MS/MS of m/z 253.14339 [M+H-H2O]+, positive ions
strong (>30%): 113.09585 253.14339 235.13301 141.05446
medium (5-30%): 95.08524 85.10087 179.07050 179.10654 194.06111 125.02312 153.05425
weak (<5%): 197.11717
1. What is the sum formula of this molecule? C14H22O5
2. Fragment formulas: 235.13301 C14H19O3+, 179.07050 C10H11O3+, 153.05425 C8H9O3+, 141.05446 C7H9O3+, 125.02312 C6H5O3+, 113.09585 C7H13O+, 95.08524 C7H11+, 85.10087 C6H13+
3. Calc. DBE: 4
4. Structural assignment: CC(C(O)Cc1cc(O)c(C)c(=O)o1)C(O)C(C)C
5. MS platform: Orbitrap ID-X
6. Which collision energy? NCE 15%
